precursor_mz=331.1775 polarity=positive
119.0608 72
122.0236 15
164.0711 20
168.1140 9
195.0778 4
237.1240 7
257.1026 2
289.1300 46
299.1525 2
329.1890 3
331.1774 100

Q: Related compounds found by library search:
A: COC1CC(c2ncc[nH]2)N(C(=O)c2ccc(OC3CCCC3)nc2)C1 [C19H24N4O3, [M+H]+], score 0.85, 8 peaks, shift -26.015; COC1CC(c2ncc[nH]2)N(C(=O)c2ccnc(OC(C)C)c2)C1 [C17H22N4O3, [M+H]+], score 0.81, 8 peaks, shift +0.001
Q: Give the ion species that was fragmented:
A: [M+H]+
Q: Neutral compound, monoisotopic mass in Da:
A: 330.1692
Q: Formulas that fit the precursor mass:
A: C17H22N4O3 (+3.1 ppm), C17H22F4N2 (-5.1 ppm), C12H28FN2O5P (-5.3 ppm), C10H19FN10O2 (+7.8 ppm); 38 CHNOPSFCl formulas within 10 ppm
Q: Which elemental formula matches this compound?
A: C17H22N4O3
Q: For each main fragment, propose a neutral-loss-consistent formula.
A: 289.1300 C14H17N4O3+; 237.1240 C12H17N2O3+; 195.0778 C9H11N2O3+; 168.1140 C8H14N3O+; 164.0711 C9H10NO2+; 122.0236 C6H4NO2+; 119.0608 C7H7N2+
Q: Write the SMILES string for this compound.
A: c1c[nH]c(C2CC(OC)CN2C(=O)c2ccc(OC(C)C)nc2)n1
Q: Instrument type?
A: Bruker timsTOF Pro 2
Q: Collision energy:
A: 20 eV
Q: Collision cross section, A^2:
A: 185.8
